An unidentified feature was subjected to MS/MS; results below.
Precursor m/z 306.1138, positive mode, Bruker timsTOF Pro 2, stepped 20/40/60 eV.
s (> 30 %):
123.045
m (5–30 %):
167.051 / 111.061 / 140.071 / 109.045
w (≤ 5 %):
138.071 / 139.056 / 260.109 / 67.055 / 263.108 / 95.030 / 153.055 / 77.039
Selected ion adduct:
[M+H]+
Computed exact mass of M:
305.1063
Formula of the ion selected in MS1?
C16H17FNO4+
Fragment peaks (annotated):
260.109 C15H15FNO2+, 167.051 C9H8FO2+, 140.071 C7H10NO2+, 139.056 C8H8FO+, 138.071 C8H9FN+, 123.045 C7H7O2+, 111.061 C7H8F+, 109.045 C7H6F+
Write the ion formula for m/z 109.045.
C7H6F+
Which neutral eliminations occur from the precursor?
CH2O2 (formic acid (or H2O + CO)) to 260.109
Fingerprint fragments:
109.045 = fluorobenzyl
Molecular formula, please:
C16H16FNO4
What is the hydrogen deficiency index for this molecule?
9
Which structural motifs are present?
carboxylic acid, amide, benzene ring, furan, aryl fluoride
Top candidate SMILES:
Cc1cc(C)c(C(=O)NC(C(=O)O)c2ccc(F)c(C)c2)o1
